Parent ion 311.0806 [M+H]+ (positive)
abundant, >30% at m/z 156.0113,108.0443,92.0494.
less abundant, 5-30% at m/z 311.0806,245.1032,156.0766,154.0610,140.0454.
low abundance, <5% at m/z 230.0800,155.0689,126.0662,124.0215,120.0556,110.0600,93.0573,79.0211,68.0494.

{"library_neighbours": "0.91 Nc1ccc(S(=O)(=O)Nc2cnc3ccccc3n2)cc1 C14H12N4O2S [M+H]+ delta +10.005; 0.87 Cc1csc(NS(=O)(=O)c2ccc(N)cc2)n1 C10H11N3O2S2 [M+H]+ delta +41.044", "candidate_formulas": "C12H14N4O4S (-0.8 ppm), C11H12FN6O2P (-3.3 ppm), C13H15F4O2P (-4.0 ppm), C9H15FN4O5S (-4.5 ppm), C13H15N2O5P (+4.7 ppm); 34 CHNOPSFCl formulas within 5 ppm", "formula": "C12H14N4O4S", "precursor_ion": "C12H15N4O4S+", "fragments": "156.0766 C6H10N3O2+, 156.0113 C6H6NO2S+, 92.0494 C6H6N+", "class": "Benzenesulfonamides", "name": "Sulfadoxine", "smiles": "COc1ncnc(NS(=O)(=O)c2ccc(N)cc2)c1OC", "instrument": "Orbitrap ID-X", "collision_energy": "NCE 30%"}
